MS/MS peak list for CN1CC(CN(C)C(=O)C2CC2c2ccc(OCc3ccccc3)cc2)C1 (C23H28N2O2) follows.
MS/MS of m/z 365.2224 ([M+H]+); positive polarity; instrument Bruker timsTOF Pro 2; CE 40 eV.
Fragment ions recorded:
84.0814;5 C5H10N+,91.0550;100 C7H7+,115.1236;3 C6H15N2+,124.0762;3 C7H10NO+,160.0526;5 C10H8O2+,231.1254;8 C14H17NO2+,274.1681;6 C16H22N2O2+,322.1804;7 C21H24NO2+
CCS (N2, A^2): 204.2
